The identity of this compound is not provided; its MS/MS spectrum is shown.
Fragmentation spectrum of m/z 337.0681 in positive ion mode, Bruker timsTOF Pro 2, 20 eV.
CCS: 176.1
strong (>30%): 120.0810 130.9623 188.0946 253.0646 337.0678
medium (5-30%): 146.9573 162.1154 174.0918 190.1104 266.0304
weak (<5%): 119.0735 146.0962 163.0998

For [M+H]+ the neutral molecule weighs 337.0681 - 1.0073 = 336.0608.
Mass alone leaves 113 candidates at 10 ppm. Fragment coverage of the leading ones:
C11H13FN2O9 +0.9 ppm, 74%
C12H17FN2O4S2 -1.6 ppm, 88%
C15H16N2O3S2 +1.8 ppm, 100%
The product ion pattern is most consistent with C15H16N2O3S2 (mass error +1.8 ppm, RDBE 9).
Top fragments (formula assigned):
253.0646 C11H13N2O3S+, loss of C4H4S
190.1104 C11H14N2O+, loss of C4H3O2S2
188.0946 C11H12N2O+, loss of C4H5O2S2
174.0918 C11H12NO+, loss of C4H5NO2S2
163.0998 C10H13NO+, loss of C5H4NO2S2
162.1154 C10H14N2+, loss of C5H3O3S2
146.9573 C4H3O2S2+, loss of C11H14N2O
130.9623 C4H3OS2+, loss of C11H14N2O2
120.0810 C8H10N+, loss of C7H7NO3S2
The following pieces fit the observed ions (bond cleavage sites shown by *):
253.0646 *S(=O)(=O)NC1CCN(c2ccc(C)cc2)C1=O
190.1104 *NC1CCN(c2ccc(C)cc2)C1=O
188.0946 *NC1CCN(c2ccc(C)cc2)C1=O
174.0918 *C1CCN(c2ccc(C)cc2)C1=O
Final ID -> Cc1ccc(N2CCC(NS(=O)(=O)c3cccs3)C2=O)cc1 | C15H16N2O3S2
